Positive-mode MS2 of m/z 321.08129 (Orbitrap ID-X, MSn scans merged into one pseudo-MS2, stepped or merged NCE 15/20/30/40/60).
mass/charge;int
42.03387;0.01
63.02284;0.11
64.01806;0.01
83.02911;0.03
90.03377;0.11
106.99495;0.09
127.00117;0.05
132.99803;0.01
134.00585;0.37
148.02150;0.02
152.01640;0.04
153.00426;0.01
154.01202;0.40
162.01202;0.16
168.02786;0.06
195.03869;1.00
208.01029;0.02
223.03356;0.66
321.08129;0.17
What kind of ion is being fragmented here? [M+H]+
Neutral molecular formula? C14H13FN4O2S
Report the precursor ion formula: C14H14FN4O2S+
Hydrogen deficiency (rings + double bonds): 10
Candidate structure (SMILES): Cc1cc(NC(=O)CN(C)c2nc3c(F)cccc3s2)no1
